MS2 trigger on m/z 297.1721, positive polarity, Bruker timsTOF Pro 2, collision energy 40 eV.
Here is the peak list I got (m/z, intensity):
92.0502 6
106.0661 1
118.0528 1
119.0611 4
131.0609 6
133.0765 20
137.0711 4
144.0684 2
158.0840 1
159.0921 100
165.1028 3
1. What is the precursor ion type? [M+H]+
2. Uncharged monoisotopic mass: 296.1637
3. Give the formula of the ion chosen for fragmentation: C17H21N4O+
4. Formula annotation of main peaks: 165.1028 C9H13N2O+; 159.0921 C10H11N2+; 137.0711 C7H9N2O+; 133.0765 C8H9N2+; 131.0609 C8H7N2+; 119.0611 C7H7N2+; 92.0502 C6H6N+
5. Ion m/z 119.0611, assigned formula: C7H7N2+
6. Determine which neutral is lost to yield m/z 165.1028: C8H8N2
7. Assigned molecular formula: C17H20N4O
8. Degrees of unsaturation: 10
9. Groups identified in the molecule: aniline nitrogen; benzene ring; pyridine; imidazole
10. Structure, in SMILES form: c1cc(OCC)ncc1NC(C)c1nc2ccccc2n1C
